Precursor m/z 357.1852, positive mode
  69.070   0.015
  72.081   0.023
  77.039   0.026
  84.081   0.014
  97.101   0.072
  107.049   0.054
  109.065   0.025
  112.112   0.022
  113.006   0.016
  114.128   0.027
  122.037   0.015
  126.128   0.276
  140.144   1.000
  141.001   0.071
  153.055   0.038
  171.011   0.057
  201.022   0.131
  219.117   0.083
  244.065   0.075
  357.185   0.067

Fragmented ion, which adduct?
[M+H]+
Exact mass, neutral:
356.1770
Which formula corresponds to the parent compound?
C17H28N2O4S
Anything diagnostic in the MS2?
77.039 = phenyl
Which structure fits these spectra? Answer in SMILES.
COc1cccc(OC)c1S(=O)(=O)NCCN1CCCC(C)(C)C1
Give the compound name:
N-[2-(3,3-dimethylpiperidin-1-yl)ethyl]-2,6-dimethoxybenzene-1-sulfonamide
Instrument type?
Bruker timsTOF Pro 2
CE:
40 eV
CCS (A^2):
180.5
